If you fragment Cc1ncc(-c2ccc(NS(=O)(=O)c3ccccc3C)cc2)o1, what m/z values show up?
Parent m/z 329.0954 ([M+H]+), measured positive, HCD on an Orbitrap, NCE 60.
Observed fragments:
strong (>30%): 174.079 [C10H10N2O+] 131.060 [C8H7N2+] 147.068
medium (5-30%): 132.068 [C8H8N2+] 105.057 43.018
weak (<5%): 104.049 78.046 [C6H6+] 119.073 130.065 [C9H8N+]
